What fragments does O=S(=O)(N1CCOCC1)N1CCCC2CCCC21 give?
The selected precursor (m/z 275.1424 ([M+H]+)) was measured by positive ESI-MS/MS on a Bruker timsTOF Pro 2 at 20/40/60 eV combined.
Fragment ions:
79.055 (0.15)
84.045 (0.12)
86.061 (0.08)
95.074 (0.05)
96.081 (0.59)
107.086 (0.11)
109.102 (0.56)
122.097 (0.07)
124.113 (0.48)
179.049 (0.44)
188.075 (0.11)
275.143 (1.00)
CCS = 157.5
